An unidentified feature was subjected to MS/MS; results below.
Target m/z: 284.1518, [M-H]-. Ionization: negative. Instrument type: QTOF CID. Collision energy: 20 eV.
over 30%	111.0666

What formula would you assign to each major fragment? 111.0666 C4H7N4-
Based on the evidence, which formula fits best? C15H19N5O
Substructures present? urea; benzene ring
Tentative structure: Cc1n[nH]c(CNC(=O)NCC2CC2c2ccccc2)n1
Record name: 1-[(3-methyl-1H-1,2,4-triazol-5-yl)methyl]-3-{[(1S,2S)-2-phenylcyclopropyl]methyl}urea
